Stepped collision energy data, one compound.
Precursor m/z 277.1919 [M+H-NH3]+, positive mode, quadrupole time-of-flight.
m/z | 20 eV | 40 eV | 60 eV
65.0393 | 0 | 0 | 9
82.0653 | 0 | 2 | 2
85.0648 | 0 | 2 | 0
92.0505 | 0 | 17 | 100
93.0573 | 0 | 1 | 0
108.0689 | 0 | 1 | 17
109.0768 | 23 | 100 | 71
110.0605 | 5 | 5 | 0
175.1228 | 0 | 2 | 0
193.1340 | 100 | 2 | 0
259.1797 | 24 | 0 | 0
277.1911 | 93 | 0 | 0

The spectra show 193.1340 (C11H17N2O+) as the strongest signal at low energy, with 92.0505 (C6H6N+) taking its place at high energy.
Formula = C16H27N3O2
Smiles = Cn1ccc(CNC(=O)NCC2CCOC2C(C)(C)C)c1
Name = 1-{[(2S,3R)-2-tert-butyloxolan-3-yl]methyl}-3-[(1-methyl-1H-pyrrol-3-yl)methyl]urea
